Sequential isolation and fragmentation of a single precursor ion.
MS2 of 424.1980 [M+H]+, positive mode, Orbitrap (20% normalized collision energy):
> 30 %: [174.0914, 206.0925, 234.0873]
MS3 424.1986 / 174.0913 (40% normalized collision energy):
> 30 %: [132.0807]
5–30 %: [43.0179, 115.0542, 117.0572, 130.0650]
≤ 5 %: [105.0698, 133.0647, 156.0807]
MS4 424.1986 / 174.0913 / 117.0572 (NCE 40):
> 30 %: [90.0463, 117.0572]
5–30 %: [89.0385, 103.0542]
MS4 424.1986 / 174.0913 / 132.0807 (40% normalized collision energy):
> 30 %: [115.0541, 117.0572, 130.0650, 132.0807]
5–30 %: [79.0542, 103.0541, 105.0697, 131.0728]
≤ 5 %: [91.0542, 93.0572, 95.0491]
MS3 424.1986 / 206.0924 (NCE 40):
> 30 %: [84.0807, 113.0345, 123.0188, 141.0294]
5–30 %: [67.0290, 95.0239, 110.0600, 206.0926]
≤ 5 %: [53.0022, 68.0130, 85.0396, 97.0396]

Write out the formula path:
C22H26N5O4+, minus C11H14N4O3 gives C11H12NO+, minus C3H5O gives C8H7N+
C22H26N5O4+, minus C11H14N4O3 gives C11H12NO+, minus C2H2O gives C9H10N+
C22H26N5O4+, minus C12H14N2O2 gives C10H12N3O2+
Molecular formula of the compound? C22H25N5O4
Predicted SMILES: CC(=O)N1CCC(NC(=O)C2CCCCN2C(=O)c2ccc(=O)[nH]n2)c2ccccc21
